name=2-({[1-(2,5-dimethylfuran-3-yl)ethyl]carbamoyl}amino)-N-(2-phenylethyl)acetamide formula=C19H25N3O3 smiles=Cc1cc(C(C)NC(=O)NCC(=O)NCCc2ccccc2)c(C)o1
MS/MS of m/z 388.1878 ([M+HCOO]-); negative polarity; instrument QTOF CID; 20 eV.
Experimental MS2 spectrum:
x = np.array([177.103, 342.182, 238.119, 203.082])
intensity = np.array([100, 79, 6, 5])
ion = ["C10H13N2O-", "C19H24N3O3-", "C11H16N3O3-", "C11H11N2O2-"]
